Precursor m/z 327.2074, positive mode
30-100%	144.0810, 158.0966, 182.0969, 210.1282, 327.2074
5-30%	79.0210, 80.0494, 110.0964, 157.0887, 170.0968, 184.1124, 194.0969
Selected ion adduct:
[M+H]+
neutral_monoisotopic_mass:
326.1994
Formula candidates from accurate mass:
C11H28FN6O2P (+1.8 ppm), C20H26N2O2 (+2.1 ppm), C10H27FN8OS (-3.5 ppm), C19H31ClO2 (-3.5 ppm), C15H27ClN6 (+4.8 ppm); 15 CHNOPSFCl formulas within 5 ppm
What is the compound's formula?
C20H26N2O2
Q: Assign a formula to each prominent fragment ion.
210.1282 C15H16N+, 194.0969 C14H12N+, 184.1124 C13H14N+, 182.0969 C13H12N+, 170.0968 C12H12N+, 158.0966 C11H12N+, 157.0887 C11H11N+, 144.0810 C10H10N+
How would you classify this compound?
Alkaloids and derivatives > Ajmaline-sarpagine alkaloids
How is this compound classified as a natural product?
Alkaloids > Tryptophan alkaloids
Best-matching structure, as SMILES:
CN1c2ccccc2C23CC4C(C5CC(C12)N4C(O)C5CC)C3O
Title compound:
Aritmina
Organism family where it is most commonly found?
Apocynaceae
Instrument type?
Orbitrap ID-X
Energy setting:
NCE 60
